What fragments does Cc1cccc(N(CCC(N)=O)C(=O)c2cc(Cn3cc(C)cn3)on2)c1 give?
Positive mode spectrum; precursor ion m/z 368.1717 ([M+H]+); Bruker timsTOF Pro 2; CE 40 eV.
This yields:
over 30% at m/z 95.0605 [C5H7N2+]	120.0812 [C8H10N+]	164.0825 [C8H10N3O+]	176.0825	187.0873 [C11H11N2O+].
5 to 30% at m/z 91.0543 [C7H7+]	118.0656 [C8H8N+]	134.0611 [C8H8NO+]	144.0812 [C10H10N+]	160.0399	162.0667 [C8H8N3O+]	190.0616 [C9H8N3O2+]	199.0868 [C12H11N2O+]	215.0823 [C12H11N2O2+]	227.0815 [C13H11N2O2+]	279.1243 [C16H15N4O+].
